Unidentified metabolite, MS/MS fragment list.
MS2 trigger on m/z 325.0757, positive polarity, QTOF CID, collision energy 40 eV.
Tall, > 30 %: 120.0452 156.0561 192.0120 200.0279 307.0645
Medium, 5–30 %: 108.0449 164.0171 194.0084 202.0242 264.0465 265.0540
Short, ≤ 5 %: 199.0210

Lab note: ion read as [M+H]+, so M = 325.0757 - 1.0073 = 324.0684 Da.
Elemental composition C16H12N4O2S (+1.0 ppm, RDBE 13), picked from 93 formulas within 10 ppm.
Product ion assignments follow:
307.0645 C16H11N4OS+, loss of water (H2O)
265.0540 C14H9N4S+, loss of C2H4O2
192.0120 C9H6NO2S+, loss of C7H7N3
164.0171 C8H6NOS+, loss of C8H7N3O
Suggested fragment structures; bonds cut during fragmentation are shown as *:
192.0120 *C(=O)c1csc(-c2ccc(C)o2)n1
164.0171 *c1csc(-c2ccc(C)o2)n1
What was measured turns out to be Cc1ccc(-c2nc(C(=O)Nc3cccc4cn[nH]c34)cs2)o1, i.e. C16H12N4O2S.
